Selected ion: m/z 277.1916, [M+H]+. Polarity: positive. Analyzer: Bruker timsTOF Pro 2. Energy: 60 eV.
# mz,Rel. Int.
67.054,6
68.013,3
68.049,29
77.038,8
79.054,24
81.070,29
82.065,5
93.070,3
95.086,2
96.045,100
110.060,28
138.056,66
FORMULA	C16H24N2O2
RDBE	6
SMILES	CCc1nc(C(=O)N2CC3(CCC3)C2C(C)C)c(C)o1
